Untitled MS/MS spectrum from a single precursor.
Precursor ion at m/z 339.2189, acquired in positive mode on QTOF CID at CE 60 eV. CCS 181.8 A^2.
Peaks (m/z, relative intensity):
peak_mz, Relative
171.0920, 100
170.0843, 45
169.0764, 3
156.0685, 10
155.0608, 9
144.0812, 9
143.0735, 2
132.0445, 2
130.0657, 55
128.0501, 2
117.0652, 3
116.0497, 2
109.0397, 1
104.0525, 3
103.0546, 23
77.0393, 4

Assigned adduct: [M+H]+. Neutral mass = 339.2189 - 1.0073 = 338.2116 Da.
10 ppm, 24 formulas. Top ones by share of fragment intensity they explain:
C18H31N2O2P -2.0 ppm, 37%
C10H27FN10S -2.6 ppm, 37%
C20H26N4O +2.8 ppm, 96%
C10H24F2N10O +4.0 ppm, 39%
C13H23FN10 +7.4 ppm, 91%
Record: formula C20H26N4O; mass accuracy +2.8 ppm; RDBE 10; chosen by fragment support.
Proposed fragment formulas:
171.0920 C11H11N2+, loss of C9H16N2O
170.0843 C11H10N2+, loss of C9H17N2O
156.0685 C10H8N2+, loss of C10H19N2O
155.0608 C10H7N2+, loss of C10H20N2O
77.0393 C6H5+, loss of C14H22N4O; phenyl
Fragment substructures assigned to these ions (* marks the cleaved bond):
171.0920 *C(c1ccccc1)c1nccn1C
170.0843 *C(c1ccccc1)c1nccn1C
156.0685 *C(c1ccccc1)c1nccn1*
155.0608 *C(c1ccccc1)c1nccn1*
Correct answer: CC(C1CC1)N(C(=O)NC(c1ccccc1)c1nccn1C)C1CC1 with formula C20H26N4O
